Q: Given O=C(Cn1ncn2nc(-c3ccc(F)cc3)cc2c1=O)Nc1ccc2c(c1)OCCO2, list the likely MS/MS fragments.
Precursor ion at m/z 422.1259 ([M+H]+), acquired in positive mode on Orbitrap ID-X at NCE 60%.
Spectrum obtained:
| m/z | rel. int. | ion |
|---|---|---|
| 120.0367 | 5 |  |
| 132.0368 | 4 |  |
| 161.0507 | 47 |  |
| 189.0457 | 31 |  |
| 206.0484 | 14 |  |
| 207.0562 | 58 |  |
| 215.0727 | 2 | C11H8FN4+ |
| 216.0567 | 3 |  |
| 243.0673 | 100 | C12H8FN4O+ |
